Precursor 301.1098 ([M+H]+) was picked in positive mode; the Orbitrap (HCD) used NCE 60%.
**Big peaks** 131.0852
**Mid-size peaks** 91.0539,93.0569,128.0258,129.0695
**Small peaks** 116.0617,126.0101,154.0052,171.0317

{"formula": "C17H17ClN2O", "smiles": "O=C(Nc1ccc(Cl)cc1)NC1CCCc2ccccc21"}
